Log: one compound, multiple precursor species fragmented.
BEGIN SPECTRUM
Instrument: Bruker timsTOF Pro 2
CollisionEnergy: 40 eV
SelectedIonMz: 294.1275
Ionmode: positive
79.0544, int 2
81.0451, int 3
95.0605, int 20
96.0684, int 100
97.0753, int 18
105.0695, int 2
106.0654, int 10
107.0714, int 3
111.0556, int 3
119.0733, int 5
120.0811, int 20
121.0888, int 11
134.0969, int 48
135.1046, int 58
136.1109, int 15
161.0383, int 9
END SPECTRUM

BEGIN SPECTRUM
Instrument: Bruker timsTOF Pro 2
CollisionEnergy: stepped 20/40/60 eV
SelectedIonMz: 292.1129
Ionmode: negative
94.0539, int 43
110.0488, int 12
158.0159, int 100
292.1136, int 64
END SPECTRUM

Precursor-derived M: 293.1202 from 294.1275 as [M+H]+; 293.1202 from 292.1129 as [M-H]-.
1. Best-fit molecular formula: C14H19N3O2S
2. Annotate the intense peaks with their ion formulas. from the [M+H]+ precursor, 135.1046 C9H13N+; 134.0969 C9H12N+; 120.0811 C8H10N+; 96.0684 C5H8N2+; 95.0605 C5H7N2+
3. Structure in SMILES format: CCc1cccc(N(C)S(=O)(=O)c2c(C)n[nH]c2C)c1
